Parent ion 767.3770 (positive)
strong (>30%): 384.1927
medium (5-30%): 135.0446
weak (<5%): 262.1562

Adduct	[2M+H]+
Formula	C21H25N3O4
Fragments	384.1927 C21H26N3O4+, 135.0446 C8H7O2+
Smiles	CCCC(=O)Nc1cccc(NCC(=O)NCc2ccc3c(c2)OCO3)c1C
Name	N-{3-[({[(1,3-dioxaindan-5-yl)methyl]carbamoyl}methyl)amino]-2-methylphenyl}butanamide
Instrument	Bruker timsTOF Pro 2
Collision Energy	20 eV
Ccs	272.5
